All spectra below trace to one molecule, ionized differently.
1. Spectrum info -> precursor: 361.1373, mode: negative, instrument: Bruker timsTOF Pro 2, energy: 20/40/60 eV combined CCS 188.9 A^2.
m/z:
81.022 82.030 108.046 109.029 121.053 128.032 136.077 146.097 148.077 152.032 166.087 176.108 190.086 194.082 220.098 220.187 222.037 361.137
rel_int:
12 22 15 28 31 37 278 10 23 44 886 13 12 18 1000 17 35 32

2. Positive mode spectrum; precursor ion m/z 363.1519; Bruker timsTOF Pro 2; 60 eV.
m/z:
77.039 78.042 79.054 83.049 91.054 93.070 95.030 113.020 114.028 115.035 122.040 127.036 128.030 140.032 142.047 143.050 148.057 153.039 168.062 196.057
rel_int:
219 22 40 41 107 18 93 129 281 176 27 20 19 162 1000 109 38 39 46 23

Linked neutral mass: 362.1446 from 361.1373 as [M-H]-, 362.1446 from 363.1519 as [M+H]+
MolecularFormula: C19H20F2N2O3
Which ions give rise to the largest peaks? from the [M+H]+ precursor, 142.047 C7H6F2N+, 140.032 C7H4F2N+, 115.035 C6H5F2+, 114.028 C6H4F2+, 77.039 C6H5+
Structural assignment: C#CC(NC(=O)C1CC(=O)N(c2ccc(F)c(F)c2)C1)C1CCOCC1
